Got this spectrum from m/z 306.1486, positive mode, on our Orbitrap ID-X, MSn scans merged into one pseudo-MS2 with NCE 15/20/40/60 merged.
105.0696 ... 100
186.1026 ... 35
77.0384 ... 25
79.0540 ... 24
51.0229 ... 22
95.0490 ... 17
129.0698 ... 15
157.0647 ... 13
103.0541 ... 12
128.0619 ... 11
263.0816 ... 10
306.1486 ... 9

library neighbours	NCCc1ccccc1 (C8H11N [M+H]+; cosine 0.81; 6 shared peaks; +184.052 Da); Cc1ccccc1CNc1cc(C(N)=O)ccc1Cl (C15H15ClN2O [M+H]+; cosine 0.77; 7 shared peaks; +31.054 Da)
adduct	[M+H]+
candidate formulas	C20H19NO2 (-0.8 ppm), C7H18F3N7O3 (-3.3 ppm), C13H16FN7O (+4.2 ppm); 16 CHNOPSFCl formulas within 5 ppm
formula	C20H19NO2
fragments	105.0696 C8H9+; 79.0540 C6H7+; 77.0384 C6H5+
smiles	Cc1ccc(CNC(=O)COc2cccc3ccccc23)cc1
